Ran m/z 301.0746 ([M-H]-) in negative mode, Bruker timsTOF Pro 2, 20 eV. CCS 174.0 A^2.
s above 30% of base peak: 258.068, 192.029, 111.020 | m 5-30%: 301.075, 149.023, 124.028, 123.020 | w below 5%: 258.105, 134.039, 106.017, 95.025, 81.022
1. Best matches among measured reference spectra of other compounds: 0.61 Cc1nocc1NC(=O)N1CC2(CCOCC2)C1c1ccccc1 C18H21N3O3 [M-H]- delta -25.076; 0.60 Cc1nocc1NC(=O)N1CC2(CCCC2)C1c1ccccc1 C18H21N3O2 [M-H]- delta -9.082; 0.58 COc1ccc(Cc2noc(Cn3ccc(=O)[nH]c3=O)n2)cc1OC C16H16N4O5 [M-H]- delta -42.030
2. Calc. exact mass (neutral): 302.0815
3. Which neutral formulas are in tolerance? C14H11FN4O3 (+1.2 ppm), C10H10N10S (+2.7 ppm), C14H14N4O2S (-6.2 ppm), C9H17F2N2O5P (-8.1 ppm); 52 CHNOPSFCl formulas within 10 ppm
4. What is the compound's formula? C14H11FN4O3
5. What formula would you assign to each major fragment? 192.029 C7H4N4O3-, 124.028 C5H4N2O2-, 111.020 C4H3N2O2-
6. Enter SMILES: O=c1ccn(Cc2nc(Cc3cccc(F)c3)no2)c(=O)[nH]1
